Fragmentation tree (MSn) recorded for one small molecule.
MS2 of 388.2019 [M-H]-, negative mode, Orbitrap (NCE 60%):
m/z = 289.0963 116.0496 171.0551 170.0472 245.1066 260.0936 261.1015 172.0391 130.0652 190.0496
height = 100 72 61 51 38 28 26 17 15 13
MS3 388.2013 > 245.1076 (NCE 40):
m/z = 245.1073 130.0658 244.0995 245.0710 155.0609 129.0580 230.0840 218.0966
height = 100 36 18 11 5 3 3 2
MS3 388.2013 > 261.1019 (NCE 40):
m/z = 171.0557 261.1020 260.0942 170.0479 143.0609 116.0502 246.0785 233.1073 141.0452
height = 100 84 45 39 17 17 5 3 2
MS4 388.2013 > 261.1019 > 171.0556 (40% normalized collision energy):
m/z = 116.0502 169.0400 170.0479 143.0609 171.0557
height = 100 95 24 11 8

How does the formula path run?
C24H26N3O2- -(C7H13NO2)-> C17H13N2-
C24H26N3O2- -(C7H13NO)-> C17H13N2O- -(C7H6)-> C10H7N2O-
What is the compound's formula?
C24H27N3O2
Propose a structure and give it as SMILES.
Cc1cccc(C(=O)Nc2c(C(=O)N3CCC(C)CC3)[nH]c3ccc(C)cc23)c1
Putative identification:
3-methyl-N-[5-methyl-2-(4-methylpiperidine-1-carbonyl)-1H-indol-3-yl]benzamide
